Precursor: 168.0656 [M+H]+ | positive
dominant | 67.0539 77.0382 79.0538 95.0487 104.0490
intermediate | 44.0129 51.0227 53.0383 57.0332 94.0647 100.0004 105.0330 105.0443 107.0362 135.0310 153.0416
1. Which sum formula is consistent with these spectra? C8H9NO3
2. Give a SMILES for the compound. CCc1cc(C(=O)O)cc(=O)[nH]1
3. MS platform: Orbitrap ID-X
4. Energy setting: 60% (normalized)
